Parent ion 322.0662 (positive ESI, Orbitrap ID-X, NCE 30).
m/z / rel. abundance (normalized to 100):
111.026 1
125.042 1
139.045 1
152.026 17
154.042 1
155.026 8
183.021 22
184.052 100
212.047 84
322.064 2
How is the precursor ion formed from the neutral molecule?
[M+H]+
What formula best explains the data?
C16H16ClNO2S
Proposed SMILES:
C1CN(C(C(=O)OC)c2ccccc2Cl)Cc2sccc21
